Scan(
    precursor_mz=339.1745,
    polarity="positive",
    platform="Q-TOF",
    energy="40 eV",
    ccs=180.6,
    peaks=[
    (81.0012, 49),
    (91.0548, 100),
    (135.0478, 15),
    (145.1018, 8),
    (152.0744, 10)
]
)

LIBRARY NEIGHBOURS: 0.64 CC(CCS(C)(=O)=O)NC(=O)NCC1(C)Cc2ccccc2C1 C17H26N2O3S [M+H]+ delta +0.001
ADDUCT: [M+H]+
NEUTRAL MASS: 338.1664
FORMULA: C17H26N2O3S
FRAGMENTS: 135.0478 C5H11O2S+; 91.0548 C7H7+; 81.0012 CH5O2S+
DIAGNOSTIC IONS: 91.0548 = benzyl/tropylium
GROUPS: sulfone, urea, benzene ring
NAME: 1-[cyclobutyl(phenyl)methyl]-3-(4-methanesulfonylbutan-2-yl)urea
SMILES: CC(CCS(C)(=O)=O)NC(=O)NC(c1ccccc1)C1CCC1
